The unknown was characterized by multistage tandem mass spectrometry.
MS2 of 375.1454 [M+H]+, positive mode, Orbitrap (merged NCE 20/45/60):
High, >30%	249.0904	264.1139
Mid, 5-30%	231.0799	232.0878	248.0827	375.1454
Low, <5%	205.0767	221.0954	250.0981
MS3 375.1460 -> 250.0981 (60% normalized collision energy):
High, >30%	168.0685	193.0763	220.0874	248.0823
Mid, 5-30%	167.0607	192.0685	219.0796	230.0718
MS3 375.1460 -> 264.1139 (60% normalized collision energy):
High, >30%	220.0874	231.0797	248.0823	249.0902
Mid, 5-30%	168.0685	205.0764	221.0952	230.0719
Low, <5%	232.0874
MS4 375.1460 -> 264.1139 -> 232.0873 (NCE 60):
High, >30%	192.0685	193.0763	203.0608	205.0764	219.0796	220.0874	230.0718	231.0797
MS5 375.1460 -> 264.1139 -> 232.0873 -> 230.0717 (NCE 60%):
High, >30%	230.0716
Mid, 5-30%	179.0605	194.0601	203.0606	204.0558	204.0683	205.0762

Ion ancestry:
C21H19N4O3+ -(C6H7NO2)-> C15H12N3O+
C21H19N4O3+ -(C5H5NO2)-> C16H14N3O+ -(CH4O)-> C15H10N3+ -(H2)-> C15H8N3+
formula	C21H18N4O3
smiles	COc1ccc2c(n1)c(CCNC(=O)c1ccco1)c1n2Cc2cccnc2-1
name	nmdpef
